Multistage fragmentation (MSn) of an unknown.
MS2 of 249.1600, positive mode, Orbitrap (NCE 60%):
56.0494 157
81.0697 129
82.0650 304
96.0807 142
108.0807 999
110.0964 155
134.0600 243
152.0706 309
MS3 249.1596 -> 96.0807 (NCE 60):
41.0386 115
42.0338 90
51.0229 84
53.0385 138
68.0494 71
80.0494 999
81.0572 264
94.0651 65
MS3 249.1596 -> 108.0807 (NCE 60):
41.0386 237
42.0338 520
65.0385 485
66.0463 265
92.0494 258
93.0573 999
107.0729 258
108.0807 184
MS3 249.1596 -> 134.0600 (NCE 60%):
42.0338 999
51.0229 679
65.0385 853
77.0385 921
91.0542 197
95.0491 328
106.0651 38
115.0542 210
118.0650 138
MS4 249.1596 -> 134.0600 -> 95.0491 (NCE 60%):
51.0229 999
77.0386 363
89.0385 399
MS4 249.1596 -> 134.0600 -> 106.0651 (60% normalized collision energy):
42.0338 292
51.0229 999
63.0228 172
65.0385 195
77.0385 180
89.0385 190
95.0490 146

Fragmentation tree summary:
C14H21N2O2+ -(C8H11NO2)-> C6H10N+
C14H21N2O2+ -(C7H11NO2)-> C7H10N+
C14H21N2O2+ -(C6H13NO)-> C8H8NO+ -(C2HN)-> C6H7O+
C14H21N2O2+ -(C6H13NO)-> C8H8NO+ -(CO)-> C7H8N+
Question: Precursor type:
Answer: [M+H]+
Question: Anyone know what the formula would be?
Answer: C14H20N2O2
Question: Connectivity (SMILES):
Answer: Cc1cc(C(=O)O)c(C)n1C1CN2CCC1CC2
